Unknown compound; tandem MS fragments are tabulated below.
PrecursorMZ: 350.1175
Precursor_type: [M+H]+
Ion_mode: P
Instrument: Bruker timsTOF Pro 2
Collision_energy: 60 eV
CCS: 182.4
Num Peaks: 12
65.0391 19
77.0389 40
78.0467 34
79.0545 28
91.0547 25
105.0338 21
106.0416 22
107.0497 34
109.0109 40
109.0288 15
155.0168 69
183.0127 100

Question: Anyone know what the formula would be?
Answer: C16H19N3O4S
Question: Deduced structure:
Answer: C1CCC(c2noc(C)n2)CN1C(=O)c1cccc(S(C)(=O)=O)c1
